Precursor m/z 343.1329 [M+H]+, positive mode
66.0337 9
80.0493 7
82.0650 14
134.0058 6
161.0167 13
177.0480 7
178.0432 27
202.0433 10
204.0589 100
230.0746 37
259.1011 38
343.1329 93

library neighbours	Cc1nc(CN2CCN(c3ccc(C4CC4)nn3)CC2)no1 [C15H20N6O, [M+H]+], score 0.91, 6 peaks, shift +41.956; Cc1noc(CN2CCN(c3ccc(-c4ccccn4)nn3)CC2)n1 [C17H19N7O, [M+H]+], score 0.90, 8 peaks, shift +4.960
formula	C16H18N6OS
precursor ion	C16H19N6OS+
fragments	259.1011 C13H15N4S+, 230.0746 C12H12N3S+, 204.0589 C10H10N3S+, 202.0433 C10H8N3S+, 178.0432 C8H8N3S+, 161.0167 C8H5N2S+, 82.0650 C5H8N+, 66.0337 C4H4N+
smiles	Cc1nc(CN2CCN(c3ccc(-c4cccs4)nn3)CC2)no1
instrument	Orbitrap ID-X, MSn scans merged into one pseudo-MS2
collision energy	stepped or merged NCE 20/30/40/60
